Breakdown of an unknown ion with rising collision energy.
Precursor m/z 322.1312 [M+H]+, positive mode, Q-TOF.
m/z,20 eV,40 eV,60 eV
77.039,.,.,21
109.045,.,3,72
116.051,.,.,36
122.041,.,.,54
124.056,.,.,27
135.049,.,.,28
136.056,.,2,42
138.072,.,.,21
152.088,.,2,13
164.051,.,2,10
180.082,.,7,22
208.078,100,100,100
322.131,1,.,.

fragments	208.078 C11H11FNO2+; 180.082 C10H11FNO+; 164.051 C9H7FNO+; 152.088 C9H11FN+; 138.072 C8H9FN+; 136.056 C8H7FN+; 124.056 C7H7FN+; 122.041 C7H5FN+
formula	C14H16FN5O3
smiles	O=C(NCc1n[nH]c(=O)[nH]1)c1ccc(N2CCOCC2)c(F)c1
name	3-fluoro-4-(morpholin-4-yl)-N-[(5-oxo-4,5-dihydro-1H-1,2,4-triazol-3-yl)methyl]benzamide
